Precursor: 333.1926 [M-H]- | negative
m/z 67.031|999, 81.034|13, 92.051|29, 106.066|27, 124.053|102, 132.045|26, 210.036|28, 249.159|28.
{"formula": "C17H26N4O3", "fragments": "124.053 C5H6N3O-; 67.031 C3H3N2-", "smiles": "CNC(=O)c1ccn(C2CCCN(C(=O)C3(COC)CCC3)C2)n1", "instrument": "Bruker timsTOF Pro 2", "collision_energy": "60 eV", "ccs": "180.7"}
